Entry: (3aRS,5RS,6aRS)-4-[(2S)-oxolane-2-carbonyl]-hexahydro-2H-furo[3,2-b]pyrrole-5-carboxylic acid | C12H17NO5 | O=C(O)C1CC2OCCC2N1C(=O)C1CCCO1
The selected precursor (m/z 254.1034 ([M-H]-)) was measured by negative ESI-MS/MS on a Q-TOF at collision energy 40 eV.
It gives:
(84.0446 27) "C4H6NO-"
(106.0653 11) "C7H8N-"
(108.0450 4) "C6H6NO-"
(110.0610 7) "C6H8NO-"
(112.0760 6) "C6H10NO-"
(124.0769 13) "C7H10NO-"
(126.0561 6) "C6H8NO2-"
(129.0579 5)
(132.0816 100) "C9H10N-"
(134.0603 7) "C8H8NO-"
(136.0746 4)
(144.0818 18) "C10H10N-"
(146.0610 4) "C9H8NO-"
(150.0917 6) "C9H12NO-"
(152.0714 8) "C8H10NO2-"
(156.0672 22) "C7H10NO3-"
(162.0918 12) "C10H12NO-"
(180.1016 8) "C10H14NO2-"
(182.0826 7) "C9H12NO3-"
